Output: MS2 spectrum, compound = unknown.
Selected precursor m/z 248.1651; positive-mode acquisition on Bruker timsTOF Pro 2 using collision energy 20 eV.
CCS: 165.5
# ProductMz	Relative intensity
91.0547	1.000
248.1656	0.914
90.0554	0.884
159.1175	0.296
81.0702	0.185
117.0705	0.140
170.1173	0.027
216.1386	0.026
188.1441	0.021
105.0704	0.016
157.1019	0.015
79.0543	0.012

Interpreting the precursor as [M+H]+ gives M = 248.1651 - 1.0073, i.e. 247.1578 Da.
5 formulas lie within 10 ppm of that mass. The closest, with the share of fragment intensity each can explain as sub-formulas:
C8H21N7S -0.4 ppm, 8%
C12H22FNO3 -2.2 ppm, 41%
C15H21NO2 +2.4 ppm, 99%
C10H22ClN5 +5.9 ppm, 7%
C8H18FN7O +8.6 ppm, 27%
Top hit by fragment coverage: C15H21NO2 [+2.4 ppm, RDBE 6]
My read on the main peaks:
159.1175 C12H15+, loss of C3H7NO2
117.0705 C9H9+, loss of C6H13NO2
91.0547 C7H7+, loss of C8H15NO2; benzyl/tropylium
90.0554 C3H8NO2+, loss of C12H14
81.0702 C6H9+, loss of C9H13NO2
Matched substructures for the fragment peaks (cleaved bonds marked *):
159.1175 *C1CCC(c2ccccc2)CC1
91.0547 *C(*)c1ccccc1
90.0554 *NC(=O)COC
81.0702 *C1CCC(*)CC1
Answer: C15H21NO2, COCC(=O)NC1CCC(c2ccccc2)CC1
